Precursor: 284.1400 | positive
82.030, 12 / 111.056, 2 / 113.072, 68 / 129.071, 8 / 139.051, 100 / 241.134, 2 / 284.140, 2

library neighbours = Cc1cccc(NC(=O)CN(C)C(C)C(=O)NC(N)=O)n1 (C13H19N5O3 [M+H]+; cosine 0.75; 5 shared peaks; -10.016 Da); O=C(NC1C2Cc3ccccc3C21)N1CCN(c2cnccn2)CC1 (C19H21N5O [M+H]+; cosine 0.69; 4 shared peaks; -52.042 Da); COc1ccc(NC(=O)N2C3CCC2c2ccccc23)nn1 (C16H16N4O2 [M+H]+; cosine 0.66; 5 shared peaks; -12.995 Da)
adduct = [M+H]+
neutral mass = 283.1321
formula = C16H17N3O2
precursor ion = C16H18N3O2+
smiles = CN(Cc1ccon1)C(=O)NC1C2Cc3ccccc3C21
instrument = Bruker timsTOF Pro 2
collision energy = 20 eV
ccs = 234.9
